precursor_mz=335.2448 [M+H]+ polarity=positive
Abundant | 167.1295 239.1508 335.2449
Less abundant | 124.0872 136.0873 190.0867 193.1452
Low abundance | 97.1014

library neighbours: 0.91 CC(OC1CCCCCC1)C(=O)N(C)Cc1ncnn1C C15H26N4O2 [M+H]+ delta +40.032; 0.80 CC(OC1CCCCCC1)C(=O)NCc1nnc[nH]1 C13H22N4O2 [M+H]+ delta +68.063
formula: C18H30N4O2
precursor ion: C18H31N4O2+
fragments: 239.1508 C11H19N4O2+, 193.1452 C10H17N4+, 167.1295 C8H15N4+, 136.0873 C7H10N3+, 124.0872 C6H10N3+, 97.1014 C7H13+
groups: amide
smiles: O(C1CCCCCC1)C(C)C(=O)N(C)Cc1nnc(C2CC2)n1C
name: 2-(cycloheptyloxy)-N-[(5-cyclopropyl-4-methyl-4H-1,2,4-triazol-3-yl)methyl]-N-methylpropanamide
instrument: Bruker timsTOF Pro 2
collision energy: 20 eV
ccs: 186.6
